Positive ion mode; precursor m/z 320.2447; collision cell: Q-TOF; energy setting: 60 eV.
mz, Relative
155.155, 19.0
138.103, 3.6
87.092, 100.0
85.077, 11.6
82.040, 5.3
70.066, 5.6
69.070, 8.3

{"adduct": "[M+H]+", "neutral_mass": "319.2372", "precursor_ion": "C17H30N5O+", "fragments": "155.155 C9H19N2+, 87.092 C4H11N2+, 85.077 C4H9N2+", "formula": "C17H29N5O", "rdbe": "6", "groups": "tertiary amine, urea, piperazine, pyrazole", "smiles": "C1CCCC1N1CCN(C(=O)Nc2cnn(CC(C)C)c2)CC1"}
